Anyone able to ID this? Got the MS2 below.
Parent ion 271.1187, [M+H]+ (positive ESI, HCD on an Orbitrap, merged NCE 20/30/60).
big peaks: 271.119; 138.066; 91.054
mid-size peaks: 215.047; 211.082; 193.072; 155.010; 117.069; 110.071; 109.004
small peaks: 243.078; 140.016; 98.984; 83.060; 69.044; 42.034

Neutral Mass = 270.1117
Precursor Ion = C14H15N4O2+
Fragments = 193.072 C8H9N4O2+, 91.054 C7H7+
Neutral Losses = C6H6 (benzene) to 193.072
Diagnostic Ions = 91.054 = benzyl/tropylium
Formula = C14H14N4O2
Rdbe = 10
Groups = benzene ring, imidazole, pyrimidine
Name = 1-Benzyltheobromine
Smiles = n1(C)c(=O)n(Cc2ccccc2)c(=O)c2c1ncn2C
